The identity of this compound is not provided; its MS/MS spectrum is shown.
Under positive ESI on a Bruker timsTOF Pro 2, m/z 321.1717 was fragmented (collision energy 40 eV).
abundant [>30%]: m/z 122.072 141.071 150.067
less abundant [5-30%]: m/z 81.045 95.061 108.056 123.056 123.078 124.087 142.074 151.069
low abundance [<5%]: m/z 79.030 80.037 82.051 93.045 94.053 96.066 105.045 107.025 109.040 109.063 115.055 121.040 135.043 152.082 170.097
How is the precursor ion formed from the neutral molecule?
[M+H]+
Formula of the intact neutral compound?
C19H20N4O
Report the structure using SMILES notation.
CN(Cc1ccc2ccccc2c1)C(=O)CN(C)c1cnccn1
